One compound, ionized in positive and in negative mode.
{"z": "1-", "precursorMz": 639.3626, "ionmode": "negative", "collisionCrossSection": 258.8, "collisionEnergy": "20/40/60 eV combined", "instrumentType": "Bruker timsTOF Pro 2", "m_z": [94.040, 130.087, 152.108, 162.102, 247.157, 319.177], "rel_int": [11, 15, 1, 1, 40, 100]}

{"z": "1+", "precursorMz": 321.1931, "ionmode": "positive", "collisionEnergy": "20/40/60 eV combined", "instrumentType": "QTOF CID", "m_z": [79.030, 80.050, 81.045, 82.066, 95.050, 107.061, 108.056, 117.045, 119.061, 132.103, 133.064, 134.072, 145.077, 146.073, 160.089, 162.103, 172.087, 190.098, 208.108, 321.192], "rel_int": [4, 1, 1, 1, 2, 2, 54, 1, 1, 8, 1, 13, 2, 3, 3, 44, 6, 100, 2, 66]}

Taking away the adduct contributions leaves 320.1849 from 639.3626 as [2M-H]-; 320.1858 from 321.1931 as [M+H]+.
formula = C16H24N4O3
fragments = from the [2M-H]- precursor, 319.177 C16H23N4O3-, 247.157 C13H19N4O-, 130.087 C6H12NO2-, 94.040 C4H4N3-
smiles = CC(C)N(CCC(=O)O)C(=O)C1CCN(c2cnccn2)CC1
